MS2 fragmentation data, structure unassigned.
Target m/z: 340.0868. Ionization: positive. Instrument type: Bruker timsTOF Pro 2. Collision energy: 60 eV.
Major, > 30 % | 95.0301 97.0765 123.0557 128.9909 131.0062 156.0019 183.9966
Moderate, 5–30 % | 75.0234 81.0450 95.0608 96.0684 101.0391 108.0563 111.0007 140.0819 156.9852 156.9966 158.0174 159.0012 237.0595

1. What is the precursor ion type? [M+H]+
2. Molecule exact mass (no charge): 339.0786
3. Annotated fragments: 183.9966 C8H4ClFNO+; 123.0557 C6H7N2O+; 97.0765 C5H9N2+
4. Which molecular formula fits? C15H15ClFN3O3
5. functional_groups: carboxylic acid; amide; benzene ring; pyrazole; aryl fluoride; aryl chloride
6. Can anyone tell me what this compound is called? 3-(4-chloro-3-fluorophenyl)-3-[(1,3-dimethyl-1H-pyrazol-5-yl)formamido]propanoic acid
7. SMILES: Cc1cc(C(=O)NC(CC(=O)O)c2ccc(Cl)c(F)c2)n(C)n1
